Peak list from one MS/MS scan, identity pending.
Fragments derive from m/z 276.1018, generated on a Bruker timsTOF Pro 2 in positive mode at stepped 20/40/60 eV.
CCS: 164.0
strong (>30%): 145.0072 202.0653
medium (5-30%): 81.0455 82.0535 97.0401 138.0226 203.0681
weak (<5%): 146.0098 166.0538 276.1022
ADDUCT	[M+H]+
FORMULA	C10H17N3O4S
SMILES	CCOC(=O)C(C)N(C)S(=O)(=O)c1cnn(C)c1
NAME	ethyl 2-(N-methyl-1-methyl-1H-pyrazole-4-sulfonamido)propanoate
